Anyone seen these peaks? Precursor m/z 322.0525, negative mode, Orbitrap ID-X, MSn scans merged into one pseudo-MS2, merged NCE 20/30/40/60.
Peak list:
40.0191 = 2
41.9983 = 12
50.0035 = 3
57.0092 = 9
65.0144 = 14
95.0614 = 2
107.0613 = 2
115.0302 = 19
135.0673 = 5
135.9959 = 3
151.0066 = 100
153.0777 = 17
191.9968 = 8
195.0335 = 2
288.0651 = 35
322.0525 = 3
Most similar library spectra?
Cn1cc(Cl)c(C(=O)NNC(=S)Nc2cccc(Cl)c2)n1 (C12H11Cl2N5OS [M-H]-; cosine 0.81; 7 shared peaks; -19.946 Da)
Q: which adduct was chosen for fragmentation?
[M-H]-
Which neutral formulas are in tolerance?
C8H14ClF4N5S (+1.0 ppm), C13H13F4NO2S (-1.7 ppm), C15H15Cl2N3O (+1.7 ppm), C13H14ClN5OS (-3.0 ppm); 38 CHNOPSFCl formulas within 5 ppm
Formula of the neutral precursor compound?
C13H14ClN5OS
What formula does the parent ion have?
C13H13ClN5OS-
Fragment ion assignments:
153.0777 C6H9N4O-, 135.0673 C6H7N4-, 57.0092 CHN2O-, 41.9983 CNO-
Which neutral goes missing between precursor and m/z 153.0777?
C7H4ClNS
Proposed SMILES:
Cc1nn(C)cc1C(=O)NNC(=S)Nc1ccc(Cl)cc1
